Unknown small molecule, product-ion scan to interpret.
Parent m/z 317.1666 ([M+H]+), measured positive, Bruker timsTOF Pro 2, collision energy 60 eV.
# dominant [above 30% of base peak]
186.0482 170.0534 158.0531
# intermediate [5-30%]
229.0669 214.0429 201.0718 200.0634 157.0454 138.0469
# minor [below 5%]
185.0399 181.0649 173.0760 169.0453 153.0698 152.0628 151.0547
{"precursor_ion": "C18H22FN2O2+", "formula": "C18H21FN2O2", "smiles": "COc1ccc(-c2ccc(C(=O)N(C)C(C)CN)c(F)c2)cc1"}
